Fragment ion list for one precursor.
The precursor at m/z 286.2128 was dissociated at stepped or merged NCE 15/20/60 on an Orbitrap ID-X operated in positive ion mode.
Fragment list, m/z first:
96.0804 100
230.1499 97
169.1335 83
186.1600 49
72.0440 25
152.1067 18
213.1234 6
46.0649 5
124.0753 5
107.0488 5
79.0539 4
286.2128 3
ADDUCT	[M+H]+
NEUTRAL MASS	285.2052
PRECURSOR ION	C14H28N3O3+
FRAGMENTS	230.1499 C10H20N3O3+; 169.1335 C9H17N2O+; 96.0804 C6H10N+
NEUTRAL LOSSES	C4H8 (butene) to 230.1499
FORMULA	C14H27N3O3
SMILES	C1CC(C(=O)N(C)C)CC(NC(=O)OC(C)(C)C)C1N
